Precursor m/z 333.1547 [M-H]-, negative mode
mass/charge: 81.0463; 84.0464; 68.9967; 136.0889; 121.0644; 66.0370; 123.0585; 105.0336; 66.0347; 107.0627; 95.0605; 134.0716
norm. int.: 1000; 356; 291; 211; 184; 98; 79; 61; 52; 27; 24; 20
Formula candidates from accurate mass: C14H21F3N4O2 (+0.9 ppm), C16H27FO4S (+1.7 ppm), C16H28ClFN2S (-7.8 ppm); 38 CHNOPSFCl formulas within 10 ppm
Q: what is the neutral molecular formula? C14H21F3N4O2
Precursor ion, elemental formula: C14H20F3N4O2-
Major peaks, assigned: 84.0464 C4H6NO-; 81.0463 C4H5N2-; 68.9967 CF3-; 66.0347 C4H4N-
Structure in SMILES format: CC(C)C(NC(=O)N1CCOC(c2ccnn2C)C1)C(F)(F)F
Instrument: Bruker timsTOF Pro 2
Collision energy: 60 eV
CCS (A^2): 171.0
